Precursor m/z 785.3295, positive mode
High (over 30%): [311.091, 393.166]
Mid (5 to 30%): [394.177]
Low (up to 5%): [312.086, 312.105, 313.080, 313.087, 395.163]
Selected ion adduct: [2M+H]+
Monoisotopic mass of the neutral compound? 392.1617
Based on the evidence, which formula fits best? C16H28N2O7S
Which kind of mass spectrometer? Bruker timsTOF Pro 2
CE: 40 eV
CCS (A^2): 270.1
